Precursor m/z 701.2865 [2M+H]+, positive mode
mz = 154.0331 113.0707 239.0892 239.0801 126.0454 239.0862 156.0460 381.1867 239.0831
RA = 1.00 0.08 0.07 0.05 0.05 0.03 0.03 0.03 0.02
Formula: C16H22N4O3S. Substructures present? amide; morpholine; thiazole. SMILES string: c1(C(=O)N2CCOCC2c2nnc(C(C)C)o2)cnc(C(C)C)s1. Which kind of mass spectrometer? Bruker timsTOF Pro 2. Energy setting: 60 eV. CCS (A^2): 256.8.
